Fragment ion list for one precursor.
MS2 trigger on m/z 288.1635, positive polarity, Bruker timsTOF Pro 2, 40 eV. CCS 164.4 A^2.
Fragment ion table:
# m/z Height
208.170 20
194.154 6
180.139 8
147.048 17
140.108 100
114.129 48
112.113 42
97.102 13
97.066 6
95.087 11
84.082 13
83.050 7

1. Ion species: [M+H]+
2. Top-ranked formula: C14H25NO3S
3. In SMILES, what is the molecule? CS(=O)(=O)CC1(CC(=O)N2CCCCCCC2)CC1
